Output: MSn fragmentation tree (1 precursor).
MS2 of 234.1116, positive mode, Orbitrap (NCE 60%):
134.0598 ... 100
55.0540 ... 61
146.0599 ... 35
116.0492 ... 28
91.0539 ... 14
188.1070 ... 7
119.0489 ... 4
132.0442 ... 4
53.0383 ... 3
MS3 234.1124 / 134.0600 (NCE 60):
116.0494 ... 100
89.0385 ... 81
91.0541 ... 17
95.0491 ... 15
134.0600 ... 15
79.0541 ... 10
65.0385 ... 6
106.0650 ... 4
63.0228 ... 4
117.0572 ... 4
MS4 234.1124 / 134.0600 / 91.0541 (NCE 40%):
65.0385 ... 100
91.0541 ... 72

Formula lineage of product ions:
C13H16NO3+, minus C5H8O2 gives C8H8NO+, minus CHNO gives C7H7+
Adduct	[M+H]+
Formula	C13H15NO3
Np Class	Alkaloids; Pseudoalkaloids; Isoindole alkaloids
Name	(2R)-3-methyl-2-(1-oxo-2,3-dihydro-1H-isoindol-2-yl)butanoic acid
Smiles	CC(C)C(C(=O)O)N1Cc2ccccc2C1=O
Reported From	Hericium erinaceus
